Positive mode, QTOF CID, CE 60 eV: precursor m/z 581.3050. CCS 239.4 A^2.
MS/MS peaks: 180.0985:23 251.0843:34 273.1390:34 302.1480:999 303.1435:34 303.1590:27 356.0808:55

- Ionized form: [2M+Na]+
- Empirical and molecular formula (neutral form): C14H21N3O3
- Give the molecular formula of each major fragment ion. 302.1480 C14H21N3NaO3+
